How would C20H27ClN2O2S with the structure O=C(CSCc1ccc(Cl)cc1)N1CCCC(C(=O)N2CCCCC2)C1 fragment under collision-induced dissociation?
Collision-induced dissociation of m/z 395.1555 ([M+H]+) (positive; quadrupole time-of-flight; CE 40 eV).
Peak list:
84.0813  5 <C5H10N+>; 86.0970  21 <C5H12N+>; 89.0390  2 <C7H5+>; 98.0971  4 <C6H12N+>; 112.0761  9 <C6H10NO+>; 125.0159  100 <C7H6Cl+>; 168.1387  4 <C10H18NO+>; 197.1655  33 <C11H21N2O+>
